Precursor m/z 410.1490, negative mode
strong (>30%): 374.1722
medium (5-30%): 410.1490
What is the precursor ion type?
[M+Cl]-
Possible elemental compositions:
C19H25N3O5 (+0.5 ppm), C12H31ClN5O4P (-1.7 ppm), C16H32ClF2NO2S (-3.8 ppm); 34 CHNOPSFCl formulas within 5 ppm
Anyone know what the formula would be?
C19H25N3O5
Suggested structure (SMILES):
COc1cccc(C(=O)NCC(=O)NC2CCC(=O)NC2C2CCCO2)c1
MS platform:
Orbitrap ID-X
CE:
20% (normalized)
